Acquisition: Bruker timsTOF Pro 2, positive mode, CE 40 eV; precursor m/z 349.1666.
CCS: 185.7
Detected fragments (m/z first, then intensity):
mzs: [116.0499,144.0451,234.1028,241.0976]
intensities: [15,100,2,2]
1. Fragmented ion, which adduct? [M+H]+
2. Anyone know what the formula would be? C20H20N4O2
3. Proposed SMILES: Cc1cccc(NC(=O)C2CCCN2C(=O)c2cccc3[nH]ccc23)n1
